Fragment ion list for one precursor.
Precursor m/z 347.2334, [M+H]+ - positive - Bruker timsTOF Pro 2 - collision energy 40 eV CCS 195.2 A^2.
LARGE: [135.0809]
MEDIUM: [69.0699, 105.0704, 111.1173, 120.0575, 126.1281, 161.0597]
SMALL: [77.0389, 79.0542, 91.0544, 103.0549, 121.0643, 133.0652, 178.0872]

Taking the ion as [M+H]+, the neutral mass is 347.2334 - 1.0073 = 346.2261 Da.
Taking C20H30N2O3 from the 19 candidates at 10 ppm (+1.4 ppm error, RDBE 7).
Identify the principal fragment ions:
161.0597 C10H9O2+, loss of C10H22N2O
135.0809 C9H11O+, loss of C11H20N2O2
126.1281 C8H16N+, loss of C12H15NO3
121.0643 C8H9O+, loss of C12H22N2O2
120.0575 C8H8O+, loss of C12H23N2O2
111.1173 C8H15+, loss of C12H16N2O3
105.0704 C8H9+, loss of C12H22N2O3
103.0549 C8H7+, loss of C12H24N2O3
69.0699 C5H9+, loss of C15H22N2O3
Name: N-cyclooctyl-3-acetamido-3-(4-methoxyphenyl)propanamide; Formula: C20H30N2O3; SMILES: COc1ccc(C(CC(=O)NC2CCCCCCC2)NC(C)=O)cc1
Stereochemistry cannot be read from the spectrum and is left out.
